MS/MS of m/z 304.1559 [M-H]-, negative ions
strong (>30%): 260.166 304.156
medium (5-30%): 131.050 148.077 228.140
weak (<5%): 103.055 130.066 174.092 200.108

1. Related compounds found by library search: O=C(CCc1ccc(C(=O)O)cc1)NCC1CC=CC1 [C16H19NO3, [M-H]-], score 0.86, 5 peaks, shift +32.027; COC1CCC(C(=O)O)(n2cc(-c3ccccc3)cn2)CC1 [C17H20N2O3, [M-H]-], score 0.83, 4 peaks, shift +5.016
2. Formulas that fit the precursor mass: C17H23NO4 (+1.5 ppm), C12H23F4NO3 (+5.8 ppm), C15H20FN5O (-6.6 ppm); 18 CHNOPSFCl formulas within 10 ppm
3. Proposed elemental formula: C17H23NO4
4. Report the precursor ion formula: C17H22NO4-
5. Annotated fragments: 260.166 C16H22NO2-, 228.140 C15H18NO-, 148.077 C9H10NO-, 131.050 C9H7O-
6. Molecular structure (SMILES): COC1CCCCC1NC(=O)CCc1ccccc1C(=O)O
7. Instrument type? Bruker timsTOF Pro 2
8. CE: 20/40/60 eV combined
9. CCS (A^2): 174.1
